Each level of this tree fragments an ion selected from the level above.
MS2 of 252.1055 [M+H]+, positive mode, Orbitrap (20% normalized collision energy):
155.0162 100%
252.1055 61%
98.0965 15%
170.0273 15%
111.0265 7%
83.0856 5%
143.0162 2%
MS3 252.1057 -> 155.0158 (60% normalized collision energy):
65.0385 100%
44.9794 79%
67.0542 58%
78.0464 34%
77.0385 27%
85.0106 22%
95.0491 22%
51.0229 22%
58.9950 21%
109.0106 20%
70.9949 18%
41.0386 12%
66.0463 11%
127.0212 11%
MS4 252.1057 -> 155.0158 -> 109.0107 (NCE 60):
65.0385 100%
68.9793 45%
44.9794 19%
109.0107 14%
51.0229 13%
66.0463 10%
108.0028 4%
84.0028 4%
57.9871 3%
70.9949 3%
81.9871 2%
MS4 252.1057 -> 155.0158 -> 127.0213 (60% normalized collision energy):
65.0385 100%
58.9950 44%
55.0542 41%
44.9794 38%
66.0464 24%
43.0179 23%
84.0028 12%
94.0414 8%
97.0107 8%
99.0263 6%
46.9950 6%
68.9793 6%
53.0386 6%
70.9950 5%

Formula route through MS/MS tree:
C13H18NO2S+ -(C6H11N)-> C7H7O2S+ -(CH2O2)-> C6H5S+
C13H18NO2S+ -(C6H11N)-> C7H7O2S+ -(CO)-> C6H7OS+
{"formula": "C13H17NO2S", "smiles": "O=C(O)c1cc2c(s1)CN(C1CCCCC1)C2"}
